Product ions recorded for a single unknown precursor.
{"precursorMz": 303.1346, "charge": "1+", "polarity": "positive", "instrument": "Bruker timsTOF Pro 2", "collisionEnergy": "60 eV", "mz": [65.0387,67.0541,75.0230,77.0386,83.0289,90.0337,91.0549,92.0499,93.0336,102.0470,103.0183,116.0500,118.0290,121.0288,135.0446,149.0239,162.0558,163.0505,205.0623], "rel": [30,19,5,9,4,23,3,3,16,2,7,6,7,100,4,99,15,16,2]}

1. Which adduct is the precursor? [M+H]+
2. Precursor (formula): C16H19N2O4+
3. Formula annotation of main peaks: 163.0505 C8H7N2O2+; 121.0288 C7H5O2+; 103.0183 C7H3O+; 93.0336 C6H5O+; 77.0386 C6H5+; 75.0230 C6H3+; 67.0541 C5H7+; 65.0387 C5H5+
4. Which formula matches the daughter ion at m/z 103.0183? C7H3O+
5. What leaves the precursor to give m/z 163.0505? C8H12O2
6. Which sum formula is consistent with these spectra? C16H18N2O4
7. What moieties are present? ester; methoxy; benzene ring
8. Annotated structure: COC1CCCC1OC(=O)c1cccc(-c2nnc(C)o2)c1
